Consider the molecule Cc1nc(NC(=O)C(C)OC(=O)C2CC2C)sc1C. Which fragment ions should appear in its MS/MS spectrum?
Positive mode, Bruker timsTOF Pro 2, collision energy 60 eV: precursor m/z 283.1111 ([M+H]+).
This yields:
mz Intensity
83.050 31
85.011 7
87.027 57
102.038 14
128.040 7
128.054 40
129.049 29
155.064 100
